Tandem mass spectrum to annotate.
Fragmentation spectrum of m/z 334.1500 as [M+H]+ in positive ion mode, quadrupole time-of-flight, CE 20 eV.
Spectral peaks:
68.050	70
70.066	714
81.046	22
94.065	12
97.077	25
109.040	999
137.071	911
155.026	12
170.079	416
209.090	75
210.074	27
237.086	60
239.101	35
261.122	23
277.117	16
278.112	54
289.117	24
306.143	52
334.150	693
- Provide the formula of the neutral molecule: C13H18F3N5O2
- Functional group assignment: amide, secondary amine, morpholine, pyrrolidine, trifluoromethyl
- Structure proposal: CC1C(C(F)(F)F)OCCN1C(=O)c1cn(C2CCNC2)nn1
